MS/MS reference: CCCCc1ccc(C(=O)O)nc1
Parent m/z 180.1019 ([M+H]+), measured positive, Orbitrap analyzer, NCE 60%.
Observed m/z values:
ABUNDANT: m/z 65.0384 92.0494
LESS ABUNDANT: m/z 55.0541 79.0541 91.0541 115.0542 118.0651 152.1073
